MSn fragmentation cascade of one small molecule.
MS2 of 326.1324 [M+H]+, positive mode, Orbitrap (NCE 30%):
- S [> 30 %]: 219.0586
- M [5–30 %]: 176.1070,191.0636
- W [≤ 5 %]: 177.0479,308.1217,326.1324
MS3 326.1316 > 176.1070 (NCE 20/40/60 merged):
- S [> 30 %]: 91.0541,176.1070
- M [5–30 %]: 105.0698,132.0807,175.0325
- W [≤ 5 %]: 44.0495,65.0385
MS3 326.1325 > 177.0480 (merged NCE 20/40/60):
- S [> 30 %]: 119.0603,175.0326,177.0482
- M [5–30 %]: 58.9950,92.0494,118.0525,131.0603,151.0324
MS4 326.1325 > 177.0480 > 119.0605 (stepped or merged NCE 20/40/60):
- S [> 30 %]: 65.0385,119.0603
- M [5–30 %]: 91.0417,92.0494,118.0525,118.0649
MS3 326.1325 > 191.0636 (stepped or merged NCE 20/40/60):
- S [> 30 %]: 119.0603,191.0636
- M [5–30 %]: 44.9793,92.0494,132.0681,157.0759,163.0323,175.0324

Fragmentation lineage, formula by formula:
C18H20N3OS+ -(C9H11NO)-> C9H9N2S+ -(C2H2S)-> C7H7N2+
C18H20N3OS+ -(C8H9NO)-> C10H11N2S+
{"formula": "C18H19N3OS", "smiles": "CCn1c(SCC(=O)Nc2ccc(C)cc2)nc2ccccc21"}
